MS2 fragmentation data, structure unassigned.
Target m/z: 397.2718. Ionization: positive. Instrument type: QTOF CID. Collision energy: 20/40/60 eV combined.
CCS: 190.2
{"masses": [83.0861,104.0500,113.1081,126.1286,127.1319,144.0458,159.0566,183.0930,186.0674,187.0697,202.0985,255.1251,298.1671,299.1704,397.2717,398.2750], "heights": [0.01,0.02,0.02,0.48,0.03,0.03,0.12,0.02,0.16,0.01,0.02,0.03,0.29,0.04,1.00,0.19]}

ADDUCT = [M+H]+
FORMULA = C22H32N6O
SMILES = Cc1ccc(-n2cnnc2)c(C(=O)N2CCN(CCN3C(C)CCC3C)CC2)c1
